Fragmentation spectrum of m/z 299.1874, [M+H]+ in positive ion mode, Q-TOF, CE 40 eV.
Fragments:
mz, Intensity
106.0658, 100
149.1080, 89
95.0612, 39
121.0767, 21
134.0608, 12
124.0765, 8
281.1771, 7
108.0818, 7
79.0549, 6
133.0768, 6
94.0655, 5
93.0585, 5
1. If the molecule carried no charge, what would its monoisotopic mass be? 298.1794
2. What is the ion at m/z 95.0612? C5H7N2+
3. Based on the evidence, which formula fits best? C17H22N4O
4. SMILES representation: C(=O)(c1cc(CC)ccn1)N1CCCCC1c1cc(C)n[nH]1
